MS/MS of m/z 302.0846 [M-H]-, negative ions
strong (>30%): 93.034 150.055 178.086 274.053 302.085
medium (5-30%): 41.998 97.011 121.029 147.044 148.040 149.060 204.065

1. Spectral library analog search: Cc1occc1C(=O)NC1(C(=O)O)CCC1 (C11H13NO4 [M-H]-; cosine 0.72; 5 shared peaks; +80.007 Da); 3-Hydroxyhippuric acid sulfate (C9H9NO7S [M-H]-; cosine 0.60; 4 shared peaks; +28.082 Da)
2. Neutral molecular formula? C16H17NO3S
3. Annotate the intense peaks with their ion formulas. 274.053 C14H12NO3S-; 178.086 C10H12NO2-; 150.055 C8H8NO2-; 93.034 C6H5O-; 41.998 CNO-
4. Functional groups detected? amide; alcohol; benzene ring; thiophene
5. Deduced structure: O=C(Cc1cccs1)NCC1(O)CCOc2ccccc21
6. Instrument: Orbitrap ID-X
7. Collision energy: stepped or merged NCE 20/30/60
